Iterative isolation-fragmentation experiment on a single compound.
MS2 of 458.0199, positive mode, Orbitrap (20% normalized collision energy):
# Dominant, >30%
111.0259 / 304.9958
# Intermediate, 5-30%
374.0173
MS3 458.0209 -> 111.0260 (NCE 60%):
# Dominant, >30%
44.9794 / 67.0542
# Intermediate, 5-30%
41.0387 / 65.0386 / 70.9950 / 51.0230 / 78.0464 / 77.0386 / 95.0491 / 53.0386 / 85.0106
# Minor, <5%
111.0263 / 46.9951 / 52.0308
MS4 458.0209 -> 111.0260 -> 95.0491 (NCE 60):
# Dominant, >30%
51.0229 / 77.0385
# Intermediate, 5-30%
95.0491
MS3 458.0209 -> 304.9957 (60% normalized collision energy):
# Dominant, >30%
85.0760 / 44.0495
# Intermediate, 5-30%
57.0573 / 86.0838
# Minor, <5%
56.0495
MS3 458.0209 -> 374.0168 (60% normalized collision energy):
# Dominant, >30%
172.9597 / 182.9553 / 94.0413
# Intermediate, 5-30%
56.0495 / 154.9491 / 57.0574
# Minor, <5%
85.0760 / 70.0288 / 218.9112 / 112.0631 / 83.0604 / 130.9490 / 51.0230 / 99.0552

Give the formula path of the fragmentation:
C17H21BrN3O3S2+ -(C11H14BrN3O3S)-> C6H7S+
C17H21BrN3O3S2+ -(C7H7NOS)-> C10H14BrN2O2S+
C17H21BrN3O3S2+ -(C4H4S)-> C13H17BrN3O3S+
How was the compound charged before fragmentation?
[M+H]+
Provide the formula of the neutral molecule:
C17H20BrN3O3S2
Candidate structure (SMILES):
CC(NC(=O)N1CCN(S(=O)(=O)c2cccc(Br)c2)CC1)c1cccs1
